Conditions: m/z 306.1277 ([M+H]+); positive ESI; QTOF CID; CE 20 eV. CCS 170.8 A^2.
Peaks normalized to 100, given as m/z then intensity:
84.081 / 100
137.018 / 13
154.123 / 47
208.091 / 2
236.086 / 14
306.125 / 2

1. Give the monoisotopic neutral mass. 305.1198
2. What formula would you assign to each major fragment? 236.086 C11H14N3OS+; 154.123 C9H16NO+; 137.018 C6H5N2S+; 84.081 C5H10N+
3. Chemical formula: C15H19N3O2S
4. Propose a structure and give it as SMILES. c1cc(-c2noc(CN(CC3CCOC3)C3CC3)n2)cs1
